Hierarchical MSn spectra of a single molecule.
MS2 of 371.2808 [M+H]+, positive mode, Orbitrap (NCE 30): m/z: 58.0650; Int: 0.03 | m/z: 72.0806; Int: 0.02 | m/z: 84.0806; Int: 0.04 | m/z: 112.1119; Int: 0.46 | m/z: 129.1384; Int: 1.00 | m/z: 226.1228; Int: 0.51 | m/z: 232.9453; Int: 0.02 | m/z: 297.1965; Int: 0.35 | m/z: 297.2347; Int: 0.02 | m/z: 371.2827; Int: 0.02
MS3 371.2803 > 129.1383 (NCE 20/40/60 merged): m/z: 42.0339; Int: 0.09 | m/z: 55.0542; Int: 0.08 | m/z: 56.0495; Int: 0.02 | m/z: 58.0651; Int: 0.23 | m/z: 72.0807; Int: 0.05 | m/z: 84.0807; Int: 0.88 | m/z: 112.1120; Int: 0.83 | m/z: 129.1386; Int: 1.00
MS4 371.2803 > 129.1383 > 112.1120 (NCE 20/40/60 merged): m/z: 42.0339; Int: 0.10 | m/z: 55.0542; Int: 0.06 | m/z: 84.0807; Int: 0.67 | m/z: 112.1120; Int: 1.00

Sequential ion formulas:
C22H35N4O+ -(C15H18N2O)-> C7H17N2+ -(H3N)-> C7H14N+
What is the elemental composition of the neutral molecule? C22H34N4O
What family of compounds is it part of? Benzenoids > Naphthalenes
What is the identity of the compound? Naspm
Structure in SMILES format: NCCCNCCCCNCCCNC(=O)Cc1cccc2ccccc12
